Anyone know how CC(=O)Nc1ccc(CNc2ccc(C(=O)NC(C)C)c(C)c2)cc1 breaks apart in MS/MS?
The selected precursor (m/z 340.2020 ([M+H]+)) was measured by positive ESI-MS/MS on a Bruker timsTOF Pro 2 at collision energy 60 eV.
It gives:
106.066:100 134.061:14 77.039:5 79.055:3 93.058:3 108.082:3
Collision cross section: 179.6
